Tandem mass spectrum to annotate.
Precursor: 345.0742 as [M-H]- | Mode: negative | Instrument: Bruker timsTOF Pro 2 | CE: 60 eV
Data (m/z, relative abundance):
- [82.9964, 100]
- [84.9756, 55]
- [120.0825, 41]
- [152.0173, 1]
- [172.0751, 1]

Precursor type [M-H]-; M(neutral) = 345.0742 + 1.0073 = 346.0815 Da.
Accurate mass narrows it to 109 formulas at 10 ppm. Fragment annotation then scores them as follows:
C11H15ClF4N4O2 -1.4 ppm, 100%
C17H18N2O2S2 +1.5 ppm, 100%
C14H19FN2O3S2 -1.8 ppm, 100%
Tie-break: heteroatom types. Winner C17H18N2O2S2 (+1.5 ppm, RDBE 10); runner-up C11H15ClF4N4O2 needs more element kinds.
With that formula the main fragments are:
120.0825 C8H10N-, loss of C9H7NO2S2
84.9756 C3HOS-, loss of C14H16N2OS
82.9964 C4H3S-, loss of C13H14N2O2S
Substructure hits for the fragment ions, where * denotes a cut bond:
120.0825 *Nc1ccc(C)cc1C
82.9964 *c1cccs1
The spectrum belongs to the C17H18N2O2S2 compound Cc1ccc(NC(=O)C2CSCN2C(=O)c2cccs2)c(C)c1.
